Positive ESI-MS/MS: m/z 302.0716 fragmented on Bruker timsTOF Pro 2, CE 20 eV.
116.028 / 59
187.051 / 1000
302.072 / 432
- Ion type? [M+H]+
- Mass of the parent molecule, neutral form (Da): 301.0633
- Formula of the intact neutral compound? C13H11N5O2S
- Elucidated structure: Cc1nnc(NC(=O)c2cc(-c3ccccc3O)n[nH]2)s1
- Compound: 3-(2-hydroxyphenyl)-N-(5-methyl-1,3,4-thiadiazol-2-yl)-1H-pyrazole-5-carboxamide
